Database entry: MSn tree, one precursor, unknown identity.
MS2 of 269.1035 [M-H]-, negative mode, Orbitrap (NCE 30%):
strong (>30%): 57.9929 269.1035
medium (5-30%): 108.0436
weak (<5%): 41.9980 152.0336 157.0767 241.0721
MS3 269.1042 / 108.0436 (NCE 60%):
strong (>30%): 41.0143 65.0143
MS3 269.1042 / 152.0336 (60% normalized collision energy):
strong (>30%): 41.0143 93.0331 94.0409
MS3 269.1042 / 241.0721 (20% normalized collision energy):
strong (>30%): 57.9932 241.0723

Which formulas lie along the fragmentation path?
C14H13N4O2-, minus C10H9O2 gives C4H4N4-
C14H13N4O2-, minus C9H9 gives C5H4N4O2-
C14H13N4O2-, minus C2H4 gives C12H9N4O2-
formula	C14H14N4O2
smiles	C(=O)(NO)c1cnc(NC2(c3ccccc3)CC2)nc1
